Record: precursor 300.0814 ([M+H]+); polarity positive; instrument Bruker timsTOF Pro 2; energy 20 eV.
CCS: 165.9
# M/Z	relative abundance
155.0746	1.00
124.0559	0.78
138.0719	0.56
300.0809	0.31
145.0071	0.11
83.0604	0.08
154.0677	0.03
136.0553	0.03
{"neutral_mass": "299.0740", "formula": "C12H14FN3O3S", "precursor_ion": "C12H15FN3O3S+", "fragments": "145.0071 C4H5N2O2S+, 138.0719 C8H9FN+, 124.0559 C7H7FN+", "smiles": "Cn1cc(S(=O)(=O)N(CCO)c2cccc(F)c2)cn1"}
